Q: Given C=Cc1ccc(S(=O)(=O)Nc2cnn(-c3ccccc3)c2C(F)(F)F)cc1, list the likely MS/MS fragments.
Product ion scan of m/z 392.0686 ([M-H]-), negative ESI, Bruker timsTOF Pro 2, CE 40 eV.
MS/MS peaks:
| m/z | rel. int. |
|---|---|
| 103.056 | 43 |
| 119.051 | 27 |
| 167.018 | 100 |
| 198.041 | 3 |
| 392.072 | 14 |
